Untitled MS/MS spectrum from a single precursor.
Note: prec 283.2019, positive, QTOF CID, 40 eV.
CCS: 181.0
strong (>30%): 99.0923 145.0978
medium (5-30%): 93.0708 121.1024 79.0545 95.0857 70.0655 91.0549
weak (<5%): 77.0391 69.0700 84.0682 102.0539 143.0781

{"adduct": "[M+H]+", "precursor_ion": "C15H27N2O3+", "formula": "C15H26N2O3", "rdbe": "4", "groups": "carboxylic acid, amide, tertiary amine, piperazine", "smiles": "O=C(O)CN1CCN(C(=O)CCC2CCCCC2)CC1"}
